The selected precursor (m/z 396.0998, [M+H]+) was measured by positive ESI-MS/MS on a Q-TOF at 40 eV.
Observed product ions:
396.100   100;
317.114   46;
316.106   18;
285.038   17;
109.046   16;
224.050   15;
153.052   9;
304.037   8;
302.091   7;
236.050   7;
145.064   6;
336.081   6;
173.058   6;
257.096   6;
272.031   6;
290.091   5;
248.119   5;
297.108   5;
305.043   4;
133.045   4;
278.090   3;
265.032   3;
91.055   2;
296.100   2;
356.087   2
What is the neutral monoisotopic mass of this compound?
395.0915
What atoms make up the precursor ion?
C18H17F3N3O2S+
Which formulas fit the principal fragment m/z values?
336.081 C18H14N3O2S+, 317.114 C17H14F3N3+, 316.106 C17H13F3N3+, 304.037 C11H9F3N3O2S+, 173.058 C9H8F3+
Suggest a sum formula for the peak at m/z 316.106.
C17H13F3N3+
Annotated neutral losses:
C7H8 (toluene) to 304.037
Notable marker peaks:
91.055 = benzyl/tropylium
What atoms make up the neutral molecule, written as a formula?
C18H16F3N3O2S
How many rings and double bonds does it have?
11
Which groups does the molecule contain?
aniline nitrogen, benzene ring, pyrimidine, trifluoromethyl
What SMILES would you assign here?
CS(=O)(=O)c1ccc2ncnc(NC(Cc3ccccc3)C(F)(F)F)c2c1
Library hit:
6-methanesulfonyl-N-(1,1,1-trifluoro-3-phenylpropan-2-yl)quinazolin-4-amine
